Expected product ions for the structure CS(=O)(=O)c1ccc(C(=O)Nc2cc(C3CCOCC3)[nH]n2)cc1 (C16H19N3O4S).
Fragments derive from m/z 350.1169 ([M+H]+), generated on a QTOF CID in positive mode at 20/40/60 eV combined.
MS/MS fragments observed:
93.034 : 5 | 121.029 : 23 | 183.012 : 20 | 195.079 : 3 | 223.111 : 9 | 235.111 : 21 | 241.121 : 2 | 253.122 : 15 | 274.065 : 5 | 292.075 : 3 | 302.096 : 12 | 314.096 : 29 | 320.107 : 4 | 332.107 : 32 | 350.117 : 100
Ion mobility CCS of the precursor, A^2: 193.2
